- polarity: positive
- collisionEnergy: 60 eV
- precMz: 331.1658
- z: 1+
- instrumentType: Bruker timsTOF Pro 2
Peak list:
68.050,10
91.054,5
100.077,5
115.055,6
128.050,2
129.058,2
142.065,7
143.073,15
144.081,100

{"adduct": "[M+H]+", "formula": "C18H22N2O4", "smiles": "COC1CC(C(=O)O)N(C(=O)CCc2c[nH]c3c(C)cccc23)C1"}
